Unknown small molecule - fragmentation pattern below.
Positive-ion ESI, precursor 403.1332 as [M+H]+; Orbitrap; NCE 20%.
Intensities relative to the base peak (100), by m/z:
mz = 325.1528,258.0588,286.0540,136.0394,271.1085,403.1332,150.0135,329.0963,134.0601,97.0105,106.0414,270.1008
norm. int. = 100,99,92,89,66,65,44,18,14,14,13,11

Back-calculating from [M+H]+, 403.1332 - 1.0073 yields a neutral mass of 402.1259 Da.
89 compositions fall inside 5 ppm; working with C20H22N2O5S (+2.4 ppm; RDBE 11).
Which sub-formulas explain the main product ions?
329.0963 C17H17N2O3S+, loss of C3H6O2
286.0540 C15H12NO3S+, loss of C5H11NO2
271.1085 C15H15N2O3+, loss of C5H8O2S
258.0588 C14H12NO2S+, loss of C6H11NO3
150.0135 C8H6OS+, loss of C12H17N2O4
136.0394 C7H6NO2+, loss of C13H17NO3S
134.0601 C8H8NO+, loss of C12H15NO4S
106.0414 C7H6O+, loss of C13H17N2O4S
97.0105 C5H5S+, loss of C15H18N2O5
Candidate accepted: CCOC(=O)C1CSC(Cc2ccc(OCc3ccc([N+](=O)[O-])cc3)cc2)N1, C20H22N2O5S.
